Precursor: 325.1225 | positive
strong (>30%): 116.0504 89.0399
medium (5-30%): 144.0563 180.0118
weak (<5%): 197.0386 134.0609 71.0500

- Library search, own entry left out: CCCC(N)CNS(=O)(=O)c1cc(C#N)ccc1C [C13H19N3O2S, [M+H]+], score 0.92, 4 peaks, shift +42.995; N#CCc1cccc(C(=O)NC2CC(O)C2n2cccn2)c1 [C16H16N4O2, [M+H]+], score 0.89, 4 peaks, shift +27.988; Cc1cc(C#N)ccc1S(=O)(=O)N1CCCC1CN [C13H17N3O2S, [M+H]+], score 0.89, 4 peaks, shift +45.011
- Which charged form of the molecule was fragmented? [M+H]+
- Candidate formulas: C8H17F5N6S (-1.0 ppm), C15H20N2O4S (+2.6 ppm), C10H18ClF5N4 (+3.7 ppm), C18H16F4O (+4.6 ppm), C16H13FN6O (+5.4 ppm); 60 CHNOPSFCl formulas within 10 ppm
- Empirical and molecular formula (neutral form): C15H20N2O4S
- What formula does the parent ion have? C15H21N2O4S+
- Resolved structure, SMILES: Cc1cccc(S(=O)(=O)NC(C)COC2CCOC2)c1C#N
- Which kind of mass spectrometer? Bruker timsTOF Pro 2
- Collision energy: 60 eV
- Collision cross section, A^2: 170.5
